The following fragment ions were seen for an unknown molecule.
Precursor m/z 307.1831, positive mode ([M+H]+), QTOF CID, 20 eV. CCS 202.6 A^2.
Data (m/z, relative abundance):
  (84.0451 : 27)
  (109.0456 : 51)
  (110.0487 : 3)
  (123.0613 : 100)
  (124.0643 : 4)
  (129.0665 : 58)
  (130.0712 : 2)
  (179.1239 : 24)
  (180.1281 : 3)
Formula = C17H23FN2O2
Smiles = CC(C)(C)CC(NC(=O)C1CCC(=O)N1)c1ccc(F)cc1
Name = N-[1-(4-fluorophenyl)-3,3-dimethylbutyl]-5-oxopyrrolidine-2-carboxamide
